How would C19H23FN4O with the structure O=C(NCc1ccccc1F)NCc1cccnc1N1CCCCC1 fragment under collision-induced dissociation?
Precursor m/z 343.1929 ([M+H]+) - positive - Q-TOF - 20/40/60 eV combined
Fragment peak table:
175.1236 | 100%; 163.1235 | 93%; 147.0920 | 89%; 343.1936 | 64%; 218.1293 | 34%; 92.0496 | 21%; 112.0759 | 20%; 84.0808 | 15%; 140.0710 | 14%; 132.0684 | 11%
161.1077 | 11%; 107.0606 | 8%; 121.0763 | 8%; 185.1075 | 7%; 131.0604 | 6%
